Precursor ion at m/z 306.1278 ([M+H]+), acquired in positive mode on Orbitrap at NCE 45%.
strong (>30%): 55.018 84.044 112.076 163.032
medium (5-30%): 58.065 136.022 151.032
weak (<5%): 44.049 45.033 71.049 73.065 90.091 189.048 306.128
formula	C15H19N3O2S
smiles	COCCCNC(=O)C1CN(c2nc3ccccc3s2)C1
